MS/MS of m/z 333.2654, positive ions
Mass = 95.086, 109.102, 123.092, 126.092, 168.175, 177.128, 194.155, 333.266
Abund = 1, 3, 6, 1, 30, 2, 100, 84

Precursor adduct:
[M+H]+
What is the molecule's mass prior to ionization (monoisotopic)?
332.2576
Formula:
C19H32N4O
Precursor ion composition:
C19H33N4O+
Which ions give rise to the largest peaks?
194.155 C12H20NO+; 168.175 C11H22N+; 123.092 C7H11N2+
double_bond_equivalents:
6
Functional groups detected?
urea; pyrazole
Structure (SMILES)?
CC(Cc1cnn(C)c1)NC(=O)N1CCCC2(CCCCC2)CC1
Which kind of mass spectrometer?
Bruker timsTOF Pro 2
CE:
20 eV
CCS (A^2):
183.8
